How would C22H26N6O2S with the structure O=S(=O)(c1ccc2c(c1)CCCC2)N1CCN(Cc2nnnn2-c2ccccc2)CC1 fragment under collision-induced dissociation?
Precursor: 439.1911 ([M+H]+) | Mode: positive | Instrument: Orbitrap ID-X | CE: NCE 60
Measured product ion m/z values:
masses = [56.049, 91.054, 97.076, 98.084, 145.101, 149.096, 159.092, 293.132]
heights = [11.8, 4.6, 100.0, 11.2, 5.7, 7.0, 13.9, 43.1]
